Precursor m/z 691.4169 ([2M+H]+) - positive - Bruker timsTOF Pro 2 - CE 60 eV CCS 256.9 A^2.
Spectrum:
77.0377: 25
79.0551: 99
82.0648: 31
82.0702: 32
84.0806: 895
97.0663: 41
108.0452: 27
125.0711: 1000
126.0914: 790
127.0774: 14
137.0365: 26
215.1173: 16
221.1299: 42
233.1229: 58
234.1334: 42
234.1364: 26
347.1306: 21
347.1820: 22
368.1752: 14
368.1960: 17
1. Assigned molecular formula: C19H27N3O3
2. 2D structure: CC(=O)N1CCCCC1c1ccc(C(=O)NC2C=CC(CO)C2)n1C
